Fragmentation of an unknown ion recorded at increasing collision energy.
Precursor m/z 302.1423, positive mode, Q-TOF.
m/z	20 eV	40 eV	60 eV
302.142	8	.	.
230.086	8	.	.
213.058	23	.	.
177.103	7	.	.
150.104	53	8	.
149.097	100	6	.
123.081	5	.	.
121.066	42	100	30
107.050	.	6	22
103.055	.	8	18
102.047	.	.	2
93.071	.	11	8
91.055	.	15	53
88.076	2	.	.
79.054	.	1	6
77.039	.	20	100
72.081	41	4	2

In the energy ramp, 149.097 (C10H13O+) starts as the base peak and 77.039 (C6H5+) ends as it.
Adduct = [M+H]+
Fragments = 213.058 C10H13O3S+; 150.104 C10H14O+; 149.097 C10H13O+; 121.066 C8H9O+; 103.055 C8H7+; 93.071 C7H9+; 91.055 C7H7+; 77.039 C6H5+
Formula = C14H23NO4S
Smiles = CCOc1cc(S(=O)(=O)NC(CC)CO)c(C)cc1C
